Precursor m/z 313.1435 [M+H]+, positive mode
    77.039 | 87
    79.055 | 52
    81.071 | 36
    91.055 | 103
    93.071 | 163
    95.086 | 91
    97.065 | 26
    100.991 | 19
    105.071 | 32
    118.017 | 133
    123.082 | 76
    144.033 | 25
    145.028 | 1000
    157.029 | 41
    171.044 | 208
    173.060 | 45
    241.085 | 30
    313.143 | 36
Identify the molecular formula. C14H21ClN4O2
Unsaturation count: 6
Structural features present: pyrimidine; aryl chloride
Compound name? 5-chloro-N4-{3-ethoxy-7-oxaspiro[3.5]nonan-1-yl}pyrimidine-4,6-diamine
Structure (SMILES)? C(C)OC1CC(Nc2ncnc(N)c2Cl)C12CCOCC2
Instrument: Bruker timsTOF Pro 2
CE: 40 eV
CCS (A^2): 176.2
